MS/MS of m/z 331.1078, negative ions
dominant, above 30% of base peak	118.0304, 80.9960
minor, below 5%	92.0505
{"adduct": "[M-H]-", "formula": "C15H16F4N2O2", "fragments": "118.0304 C7H4NO-, 80.9960 C2F3-", "smiles": "O=C(NC1CCCC1)c1ccc(NC(=O)C(F)C(F)(F)F)cc1", "instrument": "Bruker timsTOF Pro 2", "collision_energy": "60 eV", "ccs": "180.4"}
